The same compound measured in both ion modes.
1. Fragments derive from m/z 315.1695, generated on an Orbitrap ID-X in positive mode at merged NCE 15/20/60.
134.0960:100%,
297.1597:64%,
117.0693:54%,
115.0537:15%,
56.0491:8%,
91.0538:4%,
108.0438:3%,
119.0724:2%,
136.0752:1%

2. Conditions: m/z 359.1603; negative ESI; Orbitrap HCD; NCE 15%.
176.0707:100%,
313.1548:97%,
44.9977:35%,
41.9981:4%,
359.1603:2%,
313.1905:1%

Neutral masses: 314.1622 from 315.1695 as [M+H]+; 314.1621 from 359.1603 as [M+HCOO]-.
Question: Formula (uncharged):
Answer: C18H22N2O3
Question: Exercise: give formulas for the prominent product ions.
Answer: from the [M+H]+ precursor, 297.1597 C18H21N2O2+; 134.0960 C9H12N+; 117.0693 C9H9+; 115.0537 C9H7+; 56.0491 C3H6N+
Question: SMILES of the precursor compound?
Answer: CCOc1ccc(NC(=O)NCC(C)(O)c2ccccc2)cc1
